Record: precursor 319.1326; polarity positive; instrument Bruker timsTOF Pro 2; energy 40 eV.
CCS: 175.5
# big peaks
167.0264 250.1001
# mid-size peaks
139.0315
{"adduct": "[M+H]+", "formula": "C16H19ClN4O", "name": "1-{[(2S)-1-(2-chloro-4,5-dimethylbenzoyl)pyrrolidin-2-yl]methyl}-1H-1,2,3-triazole", "smiles": "C(=O)(c1cc(C)c(C)cc1Cl)N1CCCC1Cn1ccnn1"}
